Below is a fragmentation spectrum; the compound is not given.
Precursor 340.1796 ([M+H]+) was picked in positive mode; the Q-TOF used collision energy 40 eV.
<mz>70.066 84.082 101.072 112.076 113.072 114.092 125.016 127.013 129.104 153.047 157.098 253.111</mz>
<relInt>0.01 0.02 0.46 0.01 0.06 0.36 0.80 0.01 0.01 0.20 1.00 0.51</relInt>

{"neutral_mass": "339.1714", "neutral_losses": "C4H9NO (morpholine) to 253.111", "formula": "C17H26ClN3O2", "name": "3-[1-(4-chlorophenyl)propan-2-yl]-3-methyl-1-[2-(morpholin-4-yl)ethyl]urea", "smiles": "CC(Cc1ccc(Cl)cc1)N(C)C(=O)NCCN1CCOCC1"}
